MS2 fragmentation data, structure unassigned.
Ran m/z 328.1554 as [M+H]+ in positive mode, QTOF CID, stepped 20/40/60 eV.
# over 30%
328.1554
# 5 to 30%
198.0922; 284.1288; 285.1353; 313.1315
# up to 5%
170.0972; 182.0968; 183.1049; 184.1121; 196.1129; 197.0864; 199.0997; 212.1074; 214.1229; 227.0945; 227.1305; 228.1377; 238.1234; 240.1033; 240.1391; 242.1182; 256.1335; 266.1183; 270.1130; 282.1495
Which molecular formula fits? C19H21NO4
Propose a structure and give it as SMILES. COc1cc(C)c(-c2cncc(C3OCCC3C(=O)O)c2)cc1C
